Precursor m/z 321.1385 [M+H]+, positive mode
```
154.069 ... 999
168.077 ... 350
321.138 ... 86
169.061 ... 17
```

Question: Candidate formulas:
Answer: C16H26Cl2O2 (+0.7 ppm), C7H22ClFN8OS (+0.7 ppm), C10H23F3N4S2 (-1.2 ppm), C15H26ClO3P (+1.3 ppm), C15H20N4O2S (+1.6 ppm); 22 CHNOPSFCl formulas within 5 ppm
Question: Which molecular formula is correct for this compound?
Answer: C15H20N4O2S
Question: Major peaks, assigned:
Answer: 168.077 C7H10N3O2+, 154.069 C8H12NS+
Question: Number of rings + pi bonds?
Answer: 8
Question: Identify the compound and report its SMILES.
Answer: Cc1nc(C(=O)NC(C)(C)c2nc(C)c(C)s2)c(=O)[nH]c1C
Question: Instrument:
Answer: Orbitrap ID-X
Question: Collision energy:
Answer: NCE 15
